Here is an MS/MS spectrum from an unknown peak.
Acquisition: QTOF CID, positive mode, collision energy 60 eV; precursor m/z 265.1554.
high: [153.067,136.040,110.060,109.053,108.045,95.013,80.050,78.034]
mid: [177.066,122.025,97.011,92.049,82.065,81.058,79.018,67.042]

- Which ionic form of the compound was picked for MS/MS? [M+H]+
- Anyone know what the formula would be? C14H20N2O3
- SMILES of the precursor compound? CCC(NC(=O)c1ccc(=O)n(C)c1)C1CCCO1
